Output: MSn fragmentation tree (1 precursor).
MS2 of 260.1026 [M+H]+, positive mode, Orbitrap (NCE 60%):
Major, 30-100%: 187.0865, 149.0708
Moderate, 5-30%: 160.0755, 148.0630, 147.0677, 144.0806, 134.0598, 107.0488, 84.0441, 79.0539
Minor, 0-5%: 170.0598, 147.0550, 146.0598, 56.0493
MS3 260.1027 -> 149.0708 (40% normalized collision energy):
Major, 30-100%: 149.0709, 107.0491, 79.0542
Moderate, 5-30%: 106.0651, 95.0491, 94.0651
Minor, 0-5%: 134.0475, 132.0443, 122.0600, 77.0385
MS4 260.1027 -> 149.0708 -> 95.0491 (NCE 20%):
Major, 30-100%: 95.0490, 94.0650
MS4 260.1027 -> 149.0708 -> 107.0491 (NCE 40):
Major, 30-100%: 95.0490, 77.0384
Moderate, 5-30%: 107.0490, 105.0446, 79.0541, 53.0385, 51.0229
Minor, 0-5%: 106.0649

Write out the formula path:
C13H14N3O3+ -(C5H5NO2)-> C8H9N2O+ -(C2H2N2)-> C6H7O+
C13H14N3O3+ -(C5H5NO2)-> C8H9N2O+ -(CH2N2)-> C7H7O+
Molecular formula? C13H13N3O3. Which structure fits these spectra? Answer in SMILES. Cc1ccc2oc(NC3CCC(=O)NC3=O)nc2c1.
